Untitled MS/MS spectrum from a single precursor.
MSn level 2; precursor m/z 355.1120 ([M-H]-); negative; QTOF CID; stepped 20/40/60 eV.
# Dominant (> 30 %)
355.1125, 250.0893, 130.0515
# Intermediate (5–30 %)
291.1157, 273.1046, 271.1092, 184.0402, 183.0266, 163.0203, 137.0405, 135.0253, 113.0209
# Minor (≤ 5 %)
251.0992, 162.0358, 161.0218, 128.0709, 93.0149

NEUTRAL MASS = 356.1184
PRECURSOR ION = C16H17F2N2O5-
FRAGMENTS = 273.1046 C15H14FN2O2-, 271.1092 C15H15N2O3-, 184.0402 C11H6NO2-, 130.0515 C5H8NO3-, 113.0209 C6H3F2-
FORMULA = C16H18F2N2O5
RDBE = 8
GROUPS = carboxylic acid, amide, benzene ring, morpholine, aryl fluoride
SMILES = CC(=O)NC(CC(=O)N1CCOCC1C(=O)O)c1c(F)cccc1F
